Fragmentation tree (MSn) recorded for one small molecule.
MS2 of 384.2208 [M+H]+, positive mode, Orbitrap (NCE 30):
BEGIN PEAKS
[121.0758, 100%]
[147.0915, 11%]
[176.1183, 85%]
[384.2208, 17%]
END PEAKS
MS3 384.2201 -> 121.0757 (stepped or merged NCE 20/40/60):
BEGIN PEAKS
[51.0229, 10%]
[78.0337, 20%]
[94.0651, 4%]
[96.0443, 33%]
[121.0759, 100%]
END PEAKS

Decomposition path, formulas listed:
C21H27FN5O+ -(C14H18FN3O)-> C7H9N2+
Give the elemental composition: C21H26FN5O
Translate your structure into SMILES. C1CCN(C)c2cc(F)ccc2N1C(=O)CN1CCN(c2ccccn2)CC1
